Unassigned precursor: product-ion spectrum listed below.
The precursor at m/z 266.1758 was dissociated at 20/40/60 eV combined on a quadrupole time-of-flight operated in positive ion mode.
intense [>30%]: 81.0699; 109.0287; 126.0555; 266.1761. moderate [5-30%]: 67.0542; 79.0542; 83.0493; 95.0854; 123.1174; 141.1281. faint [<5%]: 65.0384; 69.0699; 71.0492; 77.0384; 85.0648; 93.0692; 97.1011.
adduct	[M+H]+
neutral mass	265.1678
precursor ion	C15H24NO3+
fragments	126.0555 C6H8NO2+, 109.0287 C6H5O2+, 81.0699 C6H9+
formula	C15H23NO3
rdbe	5
groups	amide; furan
smiles	Cc1ccc(C(=O)NC2CCCOC2CC(C)C)o1
